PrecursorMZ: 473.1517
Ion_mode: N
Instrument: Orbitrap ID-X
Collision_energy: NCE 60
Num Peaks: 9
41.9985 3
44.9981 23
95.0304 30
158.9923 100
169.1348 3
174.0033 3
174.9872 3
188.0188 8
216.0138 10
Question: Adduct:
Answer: [M+HCOO]-
Question: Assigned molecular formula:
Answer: C18H25FN4O5S
Question: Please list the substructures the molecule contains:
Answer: amide; alcohol; sulfonamide; urea; benzene ring; piperidine; pyrrolidine
Question: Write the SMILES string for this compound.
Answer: NC(=O)N1CCCC(CNC(=O)C2CC(O)CN2S(=O)(=O)c2ccc(F)cc2)C1
